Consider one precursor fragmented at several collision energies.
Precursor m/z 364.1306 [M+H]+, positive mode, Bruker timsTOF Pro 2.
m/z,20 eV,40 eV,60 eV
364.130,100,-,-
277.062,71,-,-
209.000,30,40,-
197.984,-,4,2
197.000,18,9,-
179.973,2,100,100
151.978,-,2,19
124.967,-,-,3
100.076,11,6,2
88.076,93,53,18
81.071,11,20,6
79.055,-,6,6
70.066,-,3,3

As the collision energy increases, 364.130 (C15H21F3N3O2S+) gives way to 179.973 (C5HF3NOS+) as the dominant ion.
Determine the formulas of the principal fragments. 277.062 C11H12F3N2OS+, 209.000 C6H4F3N2OS+, 197.000 C5H4F3N2OS+, 179.973 C5HF3NOS+, 151.978 C4HF3NS+, 100.076 C5H10NO+, 88.076 C4H10NO+, 81.071 C6H9+
Best-fit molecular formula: C15H20F3N3O2S
Suggested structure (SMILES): CC1(N2CCOCC2)CCN(C(=O)c2ncsc2C(F)(F)F)CC1
Putative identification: 4-{4-methyl-1-[5-(trifluoromethyl)-1,3-thiazole-4-carbonyl]piperidin-4-yl}morpholine
